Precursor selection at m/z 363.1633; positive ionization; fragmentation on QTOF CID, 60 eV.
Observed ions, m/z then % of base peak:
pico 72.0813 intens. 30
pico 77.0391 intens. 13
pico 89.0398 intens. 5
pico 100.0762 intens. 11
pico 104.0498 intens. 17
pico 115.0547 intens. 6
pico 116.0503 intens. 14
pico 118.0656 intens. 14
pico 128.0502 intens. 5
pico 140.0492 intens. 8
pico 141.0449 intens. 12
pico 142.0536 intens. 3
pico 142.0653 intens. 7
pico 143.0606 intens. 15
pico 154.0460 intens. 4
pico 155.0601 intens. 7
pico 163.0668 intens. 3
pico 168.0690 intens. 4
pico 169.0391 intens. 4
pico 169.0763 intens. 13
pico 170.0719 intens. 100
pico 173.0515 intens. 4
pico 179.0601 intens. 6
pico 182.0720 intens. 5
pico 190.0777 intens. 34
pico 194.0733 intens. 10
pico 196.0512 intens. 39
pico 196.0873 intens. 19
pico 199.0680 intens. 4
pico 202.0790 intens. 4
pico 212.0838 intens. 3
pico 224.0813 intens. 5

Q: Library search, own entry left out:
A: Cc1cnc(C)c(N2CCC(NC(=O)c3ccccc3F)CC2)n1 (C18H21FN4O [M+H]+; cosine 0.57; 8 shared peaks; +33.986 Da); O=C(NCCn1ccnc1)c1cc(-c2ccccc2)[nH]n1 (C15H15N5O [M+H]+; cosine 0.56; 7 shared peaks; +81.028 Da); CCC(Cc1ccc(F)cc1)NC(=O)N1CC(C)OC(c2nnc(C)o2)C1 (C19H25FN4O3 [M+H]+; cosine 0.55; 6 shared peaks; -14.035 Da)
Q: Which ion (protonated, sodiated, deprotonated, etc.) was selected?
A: [M+H]+
Q: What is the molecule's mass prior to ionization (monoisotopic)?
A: 362.1554
Q: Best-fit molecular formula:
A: C18H20F2N4O2
Q: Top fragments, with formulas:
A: 196.0873 C12H10N3+; 190.0777 C10H9FN3+; 143.0606 C9H7N2+; 141.0449 C9H5N2+; 118.0656 C8H8N+; 104.0498 C7H6N+; 77.0391 C6H5+; 72.0813 C4H10N+
Q: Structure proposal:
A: O=C(Nc1cnn(-c2ccccc2)c1C(F)F)C1CN(C2CCOC2)C1
